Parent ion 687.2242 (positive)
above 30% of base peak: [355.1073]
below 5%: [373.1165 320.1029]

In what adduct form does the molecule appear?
[2M+Na]+
Molecular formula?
C17H17FN2O4
MS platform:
Bruker timsTOF Pro 2
Energy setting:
20/40/60 eV combined
CCS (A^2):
237.8
